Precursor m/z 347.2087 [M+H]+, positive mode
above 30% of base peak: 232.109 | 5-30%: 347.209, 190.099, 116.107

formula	C18H26N4O3
fragments	232.109 C12H14N3O2+, 190.099 C10H12N3O+, 116.107 C6H14NO+
smiles	Cc1nn(C)c2[nH]c(=O)c(CCC(=O)N3CC(C)OC(C)C3)c(C)c12
instrument	Bruker timsTOF Pro 2
collision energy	20 eV
ccs	189.7
